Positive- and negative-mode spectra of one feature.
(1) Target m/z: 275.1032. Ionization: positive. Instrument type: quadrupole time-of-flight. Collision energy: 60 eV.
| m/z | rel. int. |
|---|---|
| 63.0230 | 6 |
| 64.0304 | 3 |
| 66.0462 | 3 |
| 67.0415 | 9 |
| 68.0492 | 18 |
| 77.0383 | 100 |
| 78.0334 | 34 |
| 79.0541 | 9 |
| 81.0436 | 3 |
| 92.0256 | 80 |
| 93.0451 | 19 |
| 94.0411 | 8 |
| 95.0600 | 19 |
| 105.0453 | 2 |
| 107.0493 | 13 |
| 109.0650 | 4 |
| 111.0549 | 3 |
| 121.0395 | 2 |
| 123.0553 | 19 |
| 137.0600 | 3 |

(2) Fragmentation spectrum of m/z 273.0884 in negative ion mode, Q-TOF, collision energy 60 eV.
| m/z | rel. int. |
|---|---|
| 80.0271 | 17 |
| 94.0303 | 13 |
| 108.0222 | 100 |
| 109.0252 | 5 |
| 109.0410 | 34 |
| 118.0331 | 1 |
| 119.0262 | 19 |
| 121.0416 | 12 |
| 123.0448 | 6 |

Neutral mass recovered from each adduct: 274.0959 from 275.1032 as [M+H]+; 274.0957 from 273.0884 as [M-H]-.
FORMULA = C14H14N2O4
FRAGMENTS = from the [M+H]+ precursor, 123.0553 C6H7N2O+; 93.0451 C5H5N2+; 92.0256 C6H4O+; 78.0334 C5H4N+; 77.0383 C6H5+
SMILES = c1cnc(O)c(NC(=O)COc2cccc(OC)c2)c1
